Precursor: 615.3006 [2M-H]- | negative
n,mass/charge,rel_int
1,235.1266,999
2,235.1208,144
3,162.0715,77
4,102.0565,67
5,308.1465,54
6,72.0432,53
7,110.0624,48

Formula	C16H21FN2O3
Groups	carboxylic acid, amide, tertiary amine, benzene ring, pyrrolidine, aryl fluoride
Smiles	CN(CCC(=O)O)C(=O)C1CCCN1Cc1ccc(F)cc1
Instrument	Bruker timsTOF Pro 2
Collision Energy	60 eV
Ccs	244.8
